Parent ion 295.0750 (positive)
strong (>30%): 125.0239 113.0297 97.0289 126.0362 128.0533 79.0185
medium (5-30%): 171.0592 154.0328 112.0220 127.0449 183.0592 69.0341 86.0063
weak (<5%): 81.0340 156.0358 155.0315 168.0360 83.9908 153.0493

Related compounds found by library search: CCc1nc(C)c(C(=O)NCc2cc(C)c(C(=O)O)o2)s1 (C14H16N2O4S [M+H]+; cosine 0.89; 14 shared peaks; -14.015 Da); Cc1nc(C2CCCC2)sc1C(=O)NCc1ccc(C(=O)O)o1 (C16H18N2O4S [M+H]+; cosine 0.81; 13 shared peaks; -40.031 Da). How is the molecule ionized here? [M+H]+. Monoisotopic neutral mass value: 294.0674. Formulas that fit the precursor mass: C13H14N2O4S (+1.0 ppm), C6H17ClFN4O4P (+5.9 ppm), C13H17ClF2OS (+7.0 ppm); 58 CHNOPSFCl formulas within 10 ppm. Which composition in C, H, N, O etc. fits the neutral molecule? C13H14N2O4S. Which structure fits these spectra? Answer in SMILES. c1(C(=O)NCc2ccc(C(=O)O)o2)cnc(C(C)C)s1. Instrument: Bruker timsTOF Pro 2. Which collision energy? 40 eV. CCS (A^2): 167.6.
